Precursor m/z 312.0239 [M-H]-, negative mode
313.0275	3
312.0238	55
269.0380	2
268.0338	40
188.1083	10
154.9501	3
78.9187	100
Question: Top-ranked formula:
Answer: C13H16BrNO3
Question: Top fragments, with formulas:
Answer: 268.0338 C12H15BrNO-, 188.1083 C12H14NO-, 78.9187 Br-
Question: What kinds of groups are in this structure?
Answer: carboxylic acid; amide; benzene ring; aryl bromide
Question: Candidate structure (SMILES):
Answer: CC(C)CC(NC(=O)c1cccc(Br)c1)C(=O)O
Question: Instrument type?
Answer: Bruker timsTOF Pro 2
Question: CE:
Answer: 20/40/60 eV combined
Question: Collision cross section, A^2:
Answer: 242.6
